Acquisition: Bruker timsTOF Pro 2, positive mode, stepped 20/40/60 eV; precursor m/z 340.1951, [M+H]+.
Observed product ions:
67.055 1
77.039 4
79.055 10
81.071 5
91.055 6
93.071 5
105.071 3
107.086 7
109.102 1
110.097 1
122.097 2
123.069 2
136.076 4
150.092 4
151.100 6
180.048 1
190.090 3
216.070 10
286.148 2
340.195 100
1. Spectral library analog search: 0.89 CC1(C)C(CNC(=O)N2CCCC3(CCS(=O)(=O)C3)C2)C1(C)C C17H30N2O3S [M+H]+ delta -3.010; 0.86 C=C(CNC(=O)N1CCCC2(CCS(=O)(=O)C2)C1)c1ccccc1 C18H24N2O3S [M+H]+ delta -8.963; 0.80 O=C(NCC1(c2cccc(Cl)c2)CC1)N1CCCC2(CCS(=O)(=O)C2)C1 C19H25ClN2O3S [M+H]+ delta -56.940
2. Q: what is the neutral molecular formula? C18H29NO3S
3. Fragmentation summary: 216.070 C9H14NO3S+, 151.100 C9H13NO+, 150.092 C9H12NO+, 107.086 C8H11+, 93.071 C7H9+, 91.055 C7H7+, 81.071 C6H9+, 79.055 C6H7+
4. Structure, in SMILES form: C1CC(C(C(=O)N2CCCC3(CCS(=O)(=O)C3)C2)C2CCC2)C1
